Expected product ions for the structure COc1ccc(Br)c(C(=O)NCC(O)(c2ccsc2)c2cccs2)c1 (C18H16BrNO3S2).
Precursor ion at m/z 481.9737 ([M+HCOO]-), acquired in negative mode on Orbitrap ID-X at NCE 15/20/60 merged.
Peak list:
m/z (Th);Intensity
44.998;5
78.918;100
82.995;5
138.001;3
165.996;7
351.964;51
435.968;27
